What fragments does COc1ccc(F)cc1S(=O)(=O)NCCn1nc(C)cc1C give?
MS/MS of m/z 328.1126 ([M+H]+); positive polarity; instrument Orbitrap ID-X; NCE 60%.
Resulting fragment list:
97.0445 (1000) 97.0757 (472) 113.0395 (401) 123.0350 (386) 141.0345 (233)
109.0758 (218) 95.0489 (209) 207.0121 (121)
